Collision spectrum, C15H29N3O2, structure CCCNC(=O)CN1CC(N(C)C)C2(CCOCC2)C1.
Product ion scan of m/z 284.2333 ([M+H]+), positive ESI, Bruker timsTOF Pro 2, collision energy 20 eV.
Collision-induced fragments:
x: 129.1037; ab: 21
x: 141.1024; ab: 87
x: 152.1050; ab: 26
x: 186.1618; ab: 117
x: 197.1632; ab: 44
x: 239.1754; ab: 455
x: 284.2339; ab: 999
Collision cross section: 168.3
